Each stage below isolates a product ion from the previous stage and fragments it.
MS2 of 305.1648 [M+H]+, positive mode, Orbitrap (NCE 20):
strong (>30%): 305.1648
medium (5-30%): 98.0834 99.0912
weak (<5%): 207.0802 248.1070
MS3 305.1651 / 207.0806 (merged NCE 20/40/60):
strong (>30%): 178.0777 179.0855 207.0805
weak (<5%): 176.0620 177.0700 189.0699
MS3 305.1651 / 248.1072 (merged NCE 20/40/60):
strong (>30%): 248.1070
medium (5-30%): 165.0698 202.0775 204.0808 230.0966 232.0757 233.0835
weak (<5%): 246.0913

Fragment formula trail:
C20H21N2O+, minus C5H10N2 gives C15H11O+
C20H21N2O+, minus C3H7N gives C17H14NO+
1. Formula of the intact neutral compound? C20H20N2O
2. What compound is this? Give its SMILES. C1CN(c2cc3ccccc3c(=O)c3ccccc23)CCN1C
3. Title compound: 10-(4-methyl-1-piperazinyl)-5H-dibenzo[a,d]cyclohepten-5-one
